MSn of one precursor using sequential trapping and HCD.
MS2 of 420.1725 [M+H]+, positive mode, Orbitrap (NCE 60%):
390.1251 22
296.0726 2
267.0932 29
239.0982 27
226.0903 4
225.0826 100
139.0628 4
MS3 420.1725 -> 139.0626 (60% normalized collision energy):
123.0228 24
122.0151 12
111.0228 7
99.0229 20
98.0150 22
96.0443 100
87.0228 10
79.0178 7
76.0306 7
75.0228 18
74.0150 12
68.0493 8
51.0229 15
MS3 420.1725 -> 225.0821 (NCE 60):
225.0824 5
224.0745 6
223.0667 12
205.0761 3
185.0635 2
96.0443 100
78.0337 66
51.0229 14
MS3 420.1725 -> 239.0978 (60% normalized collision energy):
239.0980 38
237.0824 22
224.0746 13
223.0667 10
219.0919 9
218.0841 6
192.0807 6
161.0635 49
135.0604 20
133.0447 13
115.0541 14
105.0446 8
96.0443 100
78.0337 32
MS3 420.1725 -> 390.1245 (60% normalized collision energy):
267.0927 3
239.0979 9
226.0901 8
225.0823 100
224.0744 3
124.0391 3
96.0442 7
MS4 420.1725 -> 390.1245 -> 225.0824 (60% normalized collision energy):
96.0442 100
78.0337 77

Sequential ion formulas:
C24H23FN3O3+ -(C17H14FN2O)-> C7H9NO2+
C24H23FN3O3+ -(C10H13NO3)-> C14H10FN2+
C24H23FN3O3+ -(C9H11NO3)-> C15H12FN2+
C24H23FN3O3+ -(C2H6)-> C22H17FN3O3+ -(C8H7NO3)-> C14H10FN2+
What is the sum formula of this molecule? C24H22FN3O3. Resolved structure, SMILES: COc1ccc(OC)c(NC(=O)CCc2c(-c3ccc(F)cc3)nc3ccccn23)c1.
